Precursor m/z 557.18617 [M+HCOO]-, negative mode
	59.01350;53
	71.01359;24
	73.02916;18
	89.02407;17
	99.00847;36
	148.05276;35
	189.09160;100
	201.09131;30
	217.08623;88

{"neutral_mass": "512.1894", "formula": "C24H32O12", "class": "Carbohydrates and carbohydrate conjugates", "groups": "ketone; alcohol; glycoside; benzene ring", "smiles": "C=C(COC1OC(COC2OCC(O)(CO)C2O)C(O)C(O)C1O)C1Cc2cc(C(C)=O)ccc2O1", "instrument": "Orbitrap ID-X", "collision_energy": "60% (normalized)"}
